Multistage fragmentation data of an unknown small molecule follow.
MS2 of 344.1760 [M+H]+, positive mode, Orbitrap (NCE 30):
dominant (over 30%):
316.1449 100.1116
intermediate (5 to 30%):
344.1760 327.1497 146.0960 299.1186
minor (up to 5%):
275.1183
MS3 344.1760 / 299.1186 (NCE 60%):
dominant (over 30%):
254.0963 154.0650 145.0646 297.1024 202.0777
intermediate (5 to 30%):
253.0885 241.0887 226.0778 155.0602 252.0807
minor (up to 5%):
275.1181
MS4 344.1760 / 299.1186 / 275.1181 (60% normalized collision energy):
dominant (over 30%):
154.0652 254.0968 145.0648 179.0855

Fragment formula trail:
C22H22N3O+, minus C2H7N gives C20H15N2O+, minus C2 gives C18H15N2O+
1. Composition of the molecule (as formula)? C22H21N3O
2. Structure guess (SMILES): NC(=O)c1cnc(-c2ccc(C3(N)CCC3)cc2)c(-c2ccccc2)c1
3. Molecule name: AZD-26
